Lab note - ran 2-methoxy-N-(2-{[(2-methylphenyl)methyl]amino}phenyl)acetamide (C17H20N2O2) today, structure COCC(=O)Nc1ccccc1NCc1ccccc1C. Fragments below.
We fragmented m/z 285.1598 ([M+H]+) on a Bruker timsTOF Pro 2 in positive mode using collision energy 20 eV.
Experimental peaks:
(105.0706, 100) <C8H9+>;(193.0977, 6) <C10H13N2O2+>;(225.1390, 9) <C15H17N2+>;(235.1233, 9) <C16H15N2+>;(285.1601, 15) <C17H21N2O2+>
